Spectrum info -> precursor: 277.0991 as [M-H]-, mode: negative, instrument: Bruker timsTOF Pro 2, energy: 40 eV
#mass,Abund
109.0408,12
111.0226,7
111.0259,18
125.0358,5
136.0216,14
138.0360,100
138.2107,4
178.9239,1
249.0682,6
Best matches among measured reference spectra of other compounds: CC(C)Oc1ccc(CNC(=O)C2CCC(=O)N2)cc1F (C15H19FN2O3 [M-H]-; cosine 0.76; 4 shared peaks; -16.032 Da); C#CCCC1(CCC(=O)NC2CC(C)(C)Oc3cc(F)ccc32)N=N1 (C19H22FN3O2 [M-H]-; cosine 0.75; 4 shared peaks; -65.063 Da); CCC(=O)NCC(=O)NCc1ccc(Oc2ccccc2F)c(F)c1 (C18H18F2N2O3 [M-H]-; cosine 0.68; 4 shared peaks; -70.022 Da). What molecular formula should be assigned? C14H15FN2O3. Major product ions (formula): 138.0360 C7H5FNO-, 136.0216 C7H3FNO-, 111.0259 C6H4FO-. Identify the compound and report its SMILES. c12c(F)cccc1C(NC(=O)C1CCC(=O)N1)CCO2.
